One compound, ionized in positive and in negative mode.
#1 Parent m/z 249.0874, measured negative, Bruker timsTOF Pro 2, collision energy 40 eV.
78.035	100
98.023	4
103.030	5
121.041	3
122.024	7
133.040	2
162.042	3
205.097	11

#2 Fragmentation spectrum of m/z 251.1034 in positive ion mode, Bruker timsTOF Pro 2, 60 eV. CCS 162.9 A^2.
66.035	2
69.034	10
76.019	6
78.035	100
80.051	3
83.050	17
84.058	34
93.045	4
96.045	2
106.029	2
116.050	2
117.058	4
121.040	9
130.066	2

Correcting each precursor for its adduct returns 250.0947 from 249.0874 as [M-H]-; 250.0961 from 251.1034 as [M+H]+.
What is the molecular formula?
C12H14N2O4
Assigned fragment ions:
from the [M-H]- precursor, 205.097 C11H13N2O2-; 122.024 C6H4NO2-; 103.030 C6H3N2-; 98.023 C4H4NO2-; 78.035 C5H4N-
Structure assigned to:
4-[(3-methyloxolan-3-yl)carbamoyl]pyridine-2-carboxylic acid
Give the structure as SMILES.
CC1(NC(=O)c2ccnc(C(=O)O)c2)CCOC1
